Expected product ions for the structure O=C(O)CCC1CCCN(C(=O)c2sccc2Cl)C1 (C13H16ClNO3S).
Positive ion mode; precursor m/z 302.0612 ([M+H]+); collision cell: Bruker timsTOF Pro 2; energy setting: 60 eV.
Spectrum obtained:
strong (>30%): 144.951 [C5H2ClOS+]
medium (5-30%): 116.956 [C4H2ClS+] 72.984 81.987 [C4H2S+]
Ion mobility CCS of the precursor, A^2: 160.8
